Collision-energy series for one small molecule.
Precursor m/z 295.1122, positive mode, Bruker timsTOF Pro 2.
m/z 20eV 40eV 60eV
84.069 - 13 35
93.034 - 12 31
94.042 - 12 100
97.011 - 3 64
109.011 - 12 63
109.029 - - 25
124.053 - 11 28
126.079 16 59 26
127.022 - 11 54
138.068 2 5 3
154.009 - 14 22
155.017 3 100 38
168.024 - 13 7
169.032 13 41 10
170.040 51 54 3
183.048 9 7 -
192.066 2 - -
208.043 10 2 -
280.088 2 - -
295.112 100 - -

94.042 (C6H6O+) becomes the base peak at high energy, while 295.112 (C14H19N2O3S+) holds that role at low energy.
What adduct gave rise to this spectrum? [M+H]+
Write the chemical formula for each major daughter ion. 170.040 C8H10O2S+; 169.032 C8H9O2S+; 168.024 C8H8O2S+; 155.017 C7H7O2S+; 154.009 C7H6O2S+; 127.022 C6H7OS+; 126.079 C6H10N2O+; 124.053 C7H8O2+
Give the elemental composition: C14H18N2O3S
Tentative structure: COc1ccc(SCc2nnc(C(C)C)o2)cc1OC
